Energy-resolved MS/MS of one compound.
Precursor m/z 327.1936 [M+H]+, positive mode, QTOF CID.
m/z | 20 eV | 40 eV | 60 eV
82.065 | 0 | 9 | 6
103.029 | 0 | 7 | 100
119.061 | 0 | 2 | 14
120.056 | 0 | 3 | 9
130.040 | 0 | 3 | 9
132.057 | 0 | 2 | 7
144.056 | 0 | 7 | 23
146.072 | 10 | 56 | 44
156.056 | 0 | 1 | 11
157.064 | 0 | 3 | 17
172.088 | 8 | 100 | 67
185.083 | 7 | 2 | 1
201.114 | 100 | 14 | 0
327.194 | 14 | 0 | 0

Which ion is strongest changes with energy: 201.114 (C11H13N4+) at the low end, 103.029 (C6H3N2+) at the high end.
1. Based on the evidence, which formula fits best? C17H22N6O
2. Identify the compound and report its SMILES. CC(C)(C)c1nc(CN2CCN(c3cc(C#N)ccn3)CC2)no1
